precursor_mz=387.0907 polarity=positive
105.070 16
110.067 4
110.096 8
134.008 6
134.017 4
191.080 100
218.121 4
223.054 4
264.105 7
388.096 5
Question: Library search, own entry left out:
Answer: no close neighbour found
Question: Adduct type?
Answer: [M+Na]+
Question: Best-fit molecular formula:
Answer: C16H20N4O2S2
Question: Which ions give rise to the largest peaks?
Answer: 191.080 C8H12N2NaO2+, 110.096 C7H12N+
Question: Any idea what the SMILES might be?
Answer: C1(NC(=O)CCSc2ncnc3sc(C)c(C)c23)CCCNC1=O
Question: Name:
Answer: 3-({5,6-dimethylthieno[2,3-d]pyrimidin-4-yl}sulfanyl)-N-(2-oxopiperidin-3-yl)propanamide
Question: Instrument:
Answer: Bruker timsTOF Pro 2
Question: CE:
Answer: 40 eV
Question: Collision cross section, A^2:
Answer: 189.4
